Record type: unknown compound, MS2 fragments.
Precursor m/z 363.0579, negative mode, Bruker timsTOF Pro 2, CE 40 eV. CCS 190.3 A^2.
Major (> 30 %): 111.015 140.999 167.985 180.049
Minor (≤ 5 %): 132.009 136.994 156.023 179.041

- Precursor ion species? [M-H]-
- Based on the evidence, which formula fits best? C17H17ClN2O3S
- Output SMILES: Cc1cc(NC(=O)C2CC2)sc1C(=O)Nc1cc(Cl)ccc1OC
